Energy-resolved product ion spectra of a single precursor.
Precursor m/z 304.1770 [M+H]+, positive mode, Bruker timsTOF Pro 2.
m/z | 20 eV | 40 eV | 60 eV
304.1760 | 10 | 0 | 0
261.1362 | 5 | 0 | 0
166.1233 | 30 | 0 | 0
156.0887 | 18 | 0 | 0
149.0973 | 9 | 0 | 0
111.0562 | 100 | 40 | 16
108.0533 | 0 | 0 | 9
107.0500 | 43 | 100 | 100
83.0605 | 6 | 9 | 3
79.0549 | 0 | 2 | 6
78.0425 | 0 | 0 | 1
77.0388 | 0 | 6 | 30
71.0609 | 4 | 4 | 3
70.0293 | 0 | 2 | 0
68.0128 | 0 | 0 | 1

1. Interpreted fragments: 166.1233 C10H16NO+; 156.0887 C5H10N5O+; 107.0500 C7H7O+; 77.0388 C6H5+
2. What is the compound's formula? C15H21N5O2
3. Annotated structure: CC(CCc1ccc(O)cc1)NC(=O)c1cn(CCN)nn1
